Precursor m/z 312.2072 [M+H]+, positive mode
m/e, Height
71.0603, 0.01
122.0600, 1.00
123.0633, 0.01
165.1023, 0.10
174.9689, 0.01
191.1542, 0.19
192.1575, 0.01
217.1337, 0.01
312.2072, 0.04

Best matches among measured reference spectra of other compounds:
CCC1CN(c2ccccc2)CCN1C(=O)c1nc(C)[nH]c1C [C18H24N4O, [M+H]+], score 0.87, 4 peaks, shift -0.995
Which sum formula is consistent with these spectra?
C19H25N3O
Fragment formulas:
191.1542 C12H19N2+, 165.1023 C9H13N2O+, 122.0600 C7H8NO+
Compound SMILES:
CCc1ccc(C2CN(C(=O)c3cc(C)[nH]c3C)CCN2)cc1
MS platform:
Orbitrap ID-X
Collision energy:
NCE 20%
